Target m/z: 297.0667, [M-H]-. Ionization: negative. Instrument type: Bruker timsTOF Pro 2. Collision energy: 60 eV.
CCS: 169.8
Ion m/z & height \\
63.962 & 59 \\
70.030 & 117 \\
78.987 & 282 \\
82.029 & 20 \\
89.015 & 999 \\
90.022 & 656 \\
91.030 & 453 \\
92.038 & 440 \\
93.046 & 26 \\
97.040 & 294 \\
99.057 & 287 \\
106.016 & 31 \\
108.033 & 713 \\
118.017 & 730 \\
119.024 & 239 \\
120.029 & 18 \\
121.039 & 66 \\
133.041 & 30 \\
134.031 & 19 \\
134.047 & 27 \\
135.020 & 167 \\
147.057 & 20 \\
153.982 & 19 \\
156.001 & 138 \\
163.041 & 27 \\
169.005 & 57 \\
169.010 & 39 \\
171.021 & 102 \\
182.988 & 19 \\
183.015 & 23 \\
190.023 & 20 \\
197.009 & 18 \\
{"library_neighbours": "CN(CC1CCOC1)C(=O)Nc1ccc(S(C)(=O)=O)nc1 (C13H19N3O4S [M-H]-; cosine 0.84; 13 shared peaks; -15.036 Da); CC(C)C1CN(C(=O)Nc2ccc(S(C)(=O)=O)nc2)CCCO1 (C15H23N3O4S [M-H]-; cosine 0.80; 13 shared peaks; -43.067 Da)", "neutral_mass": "298.0736", "candidate_formulas": "C11H14N4O4S (+1.3 ppm), C14H10F4N2O (+3.5 ppm), C8H16Cl2N6O2 (+9.4 ppm); 54 CHNOPSFCl formulas within 10 ppm", "formula": "C11H14N4O4S", "smiles": "C1CN(C(=O)Nc2ccc(S(C)(=O)=O)nc2)CC(=O)N1"}
